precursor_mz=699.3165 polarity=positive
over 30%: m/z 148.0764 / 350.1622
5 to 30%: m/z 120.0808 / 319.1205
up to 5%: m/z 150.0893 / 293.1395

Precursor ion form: [2M+H]+
Give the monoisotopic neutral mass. 349.1539
Determine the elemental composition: C19H19N5O2
Sum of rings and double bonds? 13
Which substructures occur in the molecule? amide, benzene ring
SMILES: c1(C(=O)N(C)Cc2ccc(C(=O)NC)cc2)cnn(-c2ccccc2)n1
Identify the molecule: N-methyl-N-{[4-(methylcarbamoyl)phenyl]methyl}-2-phenyl-2H-1,2,3-triazole-4-carboxamide
Instrument: Bruker timsTOF Pro 2
CE: 40 eV
CCS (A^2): 252.3
